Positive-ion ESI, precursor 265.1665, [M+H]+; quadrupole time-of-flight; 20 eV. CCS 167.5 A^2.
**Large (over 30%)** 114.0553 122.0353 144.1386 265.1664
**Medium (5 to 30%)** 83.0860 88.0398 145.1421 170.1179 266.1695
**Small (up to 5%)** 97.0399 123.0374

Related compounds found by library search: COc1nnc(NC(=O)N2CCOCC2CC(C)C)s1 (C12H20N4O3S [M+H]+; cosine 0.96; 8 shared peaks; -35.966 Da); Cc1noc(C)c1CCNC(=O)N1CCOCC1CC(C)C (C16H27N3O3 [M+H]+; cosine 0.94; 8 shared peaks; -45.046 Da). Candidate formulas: C13H20N4O2 (+2.3 ppm), C11H25N2O3P (-4.0 ppm), C12H25ClN2O2 (-4.7 ppm); 7 CHNOPSFCl formulas within 10 ppm. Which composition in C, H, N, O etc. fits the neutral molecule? C13H20N4O2. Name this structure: 3-(2-methylpropyl)-N-(pyridazin-4-yl)morpholine-4-carboxamide. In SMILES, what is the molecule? CC(C)CC1COCCN1C(=O)Nc1ccnnc1.
